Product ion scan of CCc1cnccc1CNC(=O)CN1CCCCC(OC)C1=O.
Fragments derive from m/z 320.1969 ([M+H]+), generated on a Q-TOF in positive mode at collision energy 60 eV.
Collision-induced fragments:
m/z,相対強度,帰属
96.081,77.2,C6H10N+
98.097,69.7,C6H12N+
106.066,44.1,C7H8N+
118.066,100.0,C8H8N+
119.063,68.0,C7H7N2+
120.081,46.5,C8H10N+
121.078,54.8,C7H9N2+
135.093,51.7,C8H11N2+
